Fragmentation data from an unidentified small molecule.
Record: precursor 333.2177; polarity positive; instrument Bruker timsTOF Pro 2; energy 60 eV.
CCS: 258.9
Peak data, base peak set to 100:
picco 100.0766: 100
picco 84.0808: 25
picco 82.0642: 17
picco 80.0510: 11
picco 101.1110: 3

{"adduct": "[M+H]+", "formula": "C19H28N2O3", "smiles": "Cc1ccc(OC2CCN(C(=O)C3NCCOC3C)CC2)cc1C"}
